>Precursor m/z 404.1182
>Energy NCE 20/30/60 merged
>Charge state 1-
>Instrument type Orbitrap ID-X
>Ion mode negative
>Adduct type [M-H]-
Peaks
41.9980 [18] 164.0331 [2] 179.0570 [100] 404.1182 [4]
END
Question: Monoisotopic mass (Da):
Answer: 405.1249
Question: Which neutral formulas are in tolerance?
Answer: C18H17F2N5O4 (+1.5 ppm), C13H21ClFN9OS (-1.9 ppm), C16H22F2N3O5P (-2.6 ppm), C15H21ClF5N3O2 (+3.0 ppm), C12H18F2N9O3P (+4.1 ppm); 76 CHNOPSFCl formulas within 5 ppm
Question: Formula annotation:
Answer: C18H17F2N5O4
Question: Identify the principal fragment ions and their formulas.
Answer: 179.0570 C7H7N4O2-, 41.9980 CNO-
Question: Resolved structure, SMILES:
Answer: Cn1ccnc1C1(CNC(=O)c2ccc(OC3CC3(F)F)cc2)NC(=O)NC1=O
